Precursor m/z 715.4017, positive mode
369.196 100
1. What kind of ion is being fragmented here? [2M+Na]+
2. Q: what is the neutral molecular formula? C20H27FN2O2
3. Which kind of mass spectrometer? Bruker timsTOF Pro 2
4. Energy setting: 40 eV
5. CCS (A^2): 265.8
